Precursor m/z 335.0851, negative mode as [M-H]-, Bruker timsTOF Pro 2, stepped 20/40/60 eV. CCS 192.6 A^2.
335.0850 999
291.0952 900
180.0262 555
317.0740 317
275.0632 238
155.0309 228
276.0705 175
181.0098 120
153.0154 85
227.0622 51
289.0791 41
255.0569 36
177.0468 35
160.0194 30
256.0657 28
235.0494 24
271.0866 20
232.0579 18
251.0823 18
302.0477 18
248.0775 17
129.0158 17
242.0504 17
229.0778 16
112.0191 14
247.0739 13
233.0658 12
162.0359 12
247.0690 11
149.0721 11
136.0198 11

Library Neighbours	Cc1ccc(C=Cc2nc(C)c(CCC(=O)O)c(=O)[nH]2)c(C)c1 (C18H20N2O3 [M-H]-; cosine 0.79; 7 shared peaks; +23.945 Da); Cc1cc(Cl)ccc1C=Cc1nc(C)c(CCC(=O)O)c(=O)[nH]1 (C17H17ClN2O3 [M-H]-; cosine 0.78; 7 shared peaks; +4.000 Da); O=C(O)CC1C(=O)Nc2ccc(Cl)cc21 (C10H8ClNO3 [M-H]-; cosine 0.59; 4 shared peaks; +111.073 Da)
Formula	C16H14F2N2O4
Fragments	317.0740 C16H11F2N2O3-; 291.0952 C15H13F2N2O2-; 275.0632 C14H9F2N2O2-; 155.0309 C8H5F2O-; 153.0154 C8H3F2O-
Groups	carboxylic acid, phenol, benzene ring, pyrimidine, aryl fluoride
Name	3-{2-[2-(3,5-difluoro-4-hydroxyphenyl)ethenyl]-4-methyl-6-oxo-1,6-dihydropyrimidin-5-yl}propanoic acid
Smiles	c1(O)c(F)cc(C=Cc2nc(C)c(CCC(=O)O)c(=O)[nH]2)cc1F
